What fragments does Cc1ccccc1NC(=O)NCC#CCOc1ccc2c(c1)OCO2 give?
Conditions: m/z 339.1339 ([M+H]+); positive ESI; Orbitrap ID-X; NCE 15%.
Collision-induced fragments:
```
68.0492(7) C4H6N+
108.0805(16) C7H10N+
151.0862(3) C8H11N2O+
159.0437(4) C10H7O2+
189.0544(43) C11H9O3+
201.1020(100) C12H13N2O+
206.0810(15) C11H12NO3+
339.1324(12) C19H19N2O4+
```
